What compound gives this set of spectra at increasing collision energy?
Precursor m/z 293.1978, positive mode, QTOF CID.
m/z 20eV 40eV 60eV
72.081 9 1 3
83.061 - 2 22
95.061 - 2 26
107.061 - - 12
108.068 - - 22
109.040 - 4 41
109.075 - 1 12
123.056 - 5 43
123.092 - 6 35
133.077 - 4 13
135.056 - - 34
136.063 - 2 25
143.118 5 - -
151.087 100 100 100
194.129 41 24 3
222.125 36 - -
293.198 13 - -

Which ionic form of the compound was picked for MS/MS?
[M+H]+
Formula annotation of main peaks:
222.125 C11H16N3O2+; 194.129 C10H16N3O+; 151.087 C8H11N2O+; 136.063 C7H8N2O+; 135.056 C7H7N2O+; 133.077 C8H9N2+; 123.092 C7H11N2+; 123.056 C6H7N2O+
Give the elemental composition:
C15H24N4O2
SMILES:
N1(C(=O)C(C)NC(=O)c2c(C)n[nH]c2C(C)C)CCCC1
